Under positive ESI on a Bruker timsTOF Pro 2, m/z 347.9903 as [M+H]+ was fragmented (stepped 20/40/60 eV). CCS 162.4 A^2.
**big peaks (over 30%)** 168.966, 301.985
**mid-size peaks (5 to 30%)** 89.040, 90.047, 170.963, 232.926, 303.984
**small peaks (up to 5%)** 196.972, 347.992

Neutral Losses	CH2O2 (formic acid (or H2O + CO)) to 301.985
Formula	C12H14BrNO4S
Groups	carboxylic acid, sulfonamide, benzene ring, pyrrolidine, aryl bromide
Smiles	c1(Br)ccc(C)c(S(=O)(=O)N2CCCC2C(=O)O)c1
